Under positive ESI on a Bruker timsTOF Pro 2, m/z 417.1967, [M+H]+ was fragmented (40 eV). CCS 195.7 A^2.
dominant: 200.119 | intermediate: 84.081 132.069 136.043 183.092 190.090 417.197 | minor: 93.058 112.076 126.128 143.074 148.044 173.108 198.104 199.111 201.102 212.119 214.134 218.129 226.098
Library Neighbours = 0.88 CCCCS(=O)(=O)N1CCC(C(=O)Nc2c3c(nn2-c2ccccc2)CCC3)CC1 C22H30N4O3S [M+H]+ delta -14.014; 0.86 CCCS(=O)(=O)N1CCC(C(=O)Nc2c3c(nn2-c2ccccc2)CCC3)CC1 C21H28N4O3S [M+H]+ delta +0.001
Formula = C21H28N4O3S
Precursor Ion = C21H29N4O3S+
Fragments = 200.119 C12H14N3+, 190.090 C8H16NO2S+, 84.081 C5H10N+
Smiles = CCCS(=O)(=O)N1CCCC(C(=O)Nc2c3c(nn2-c2ccccc2)CCC3)C1
